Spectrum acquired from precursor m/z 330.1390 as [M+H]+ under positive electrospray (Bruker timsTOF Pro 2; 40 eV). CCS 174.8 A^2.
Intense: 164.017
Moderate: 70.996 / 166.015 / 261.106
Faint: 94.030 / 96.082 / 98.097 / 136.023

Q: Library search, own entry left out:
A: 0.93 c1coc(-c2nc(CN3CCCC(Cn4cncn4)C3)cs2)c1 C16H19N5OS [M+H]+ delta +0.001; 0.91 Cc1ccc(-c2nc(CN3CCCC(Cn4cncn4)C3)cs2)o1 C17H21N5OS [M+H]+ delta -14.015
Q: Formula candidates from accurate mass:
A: C16H19N5OS (+2.1 ppm), C18H17F2N3O (-6.8 ppm), C14H29Cl2NOS (-9.0 ppm); 45 CHNOPSFCl formulas within 10 ppm
Q: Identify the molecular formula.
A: C16H19N5OS
Q: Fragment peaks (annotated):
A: 261.106 C14H17N2OS+; 164.017 C8H6NOS+; 96.082 C6H10N+
Q: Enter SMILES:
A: c1coc(-c2nc(CN3CCCCC3Cn3cncn3)cs2)c1
